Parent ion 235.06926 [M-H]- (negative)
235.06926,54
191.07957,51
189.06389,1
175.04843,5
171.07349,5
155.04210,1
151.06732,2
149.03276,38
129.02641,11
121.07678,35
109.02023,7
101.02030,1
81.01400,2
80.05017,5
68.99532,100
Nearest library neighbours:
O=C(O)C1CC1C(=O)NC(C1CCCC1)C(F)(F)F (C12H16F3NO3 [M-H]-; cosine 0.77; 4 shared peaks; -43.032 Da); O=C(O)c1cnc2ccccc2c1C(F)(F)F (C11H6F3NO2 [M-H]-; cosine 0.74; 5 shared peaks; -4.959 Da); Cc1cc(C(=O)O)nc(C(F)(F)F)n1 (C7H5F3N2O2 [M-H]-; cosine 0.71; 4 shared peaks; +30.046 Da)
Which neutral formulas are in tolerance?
C7H16N4OS2 (-0.1 ppm), C14H14ClF (-1.1 ppm), C7H8N8O2 (-2.1 ppm), C9H11F3N2O2 (-3.1 ppm); 5 CHNOPSFCl formulas within 5 ppm
Formula:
C9H11F3N2O2
Peak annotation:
191.07957 C8H10F3N2-, 149.03276 C5H4F3N2-, 68.99532 CF3-
Which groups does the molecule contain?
carboxylic acid; pyrazole; trifluoromethyl
Structure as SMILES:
Cc1cn(C(C)(C)C(=O)O)nc1C(F)(F)F
Which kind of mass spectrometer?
Orbitrap ID-X
Energy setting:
merged NCE 20/30/60
